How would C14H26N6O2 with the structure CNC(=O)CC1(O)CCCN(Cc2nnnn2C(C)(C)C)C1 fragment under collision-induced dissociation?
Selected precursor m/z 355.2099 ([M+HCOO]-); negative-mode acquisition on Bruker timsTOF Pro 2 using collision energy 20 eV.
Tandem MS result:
strong (>30%): 236.151 [C11H18N5O-] 309.204 [C14H25N6O2-]
medium (5-30%): 139.099 [C6H11N4-] 355.211
weak (<5%): 72.044 [C3H6NO-] 96.044 [C5H6NO-] 306.138
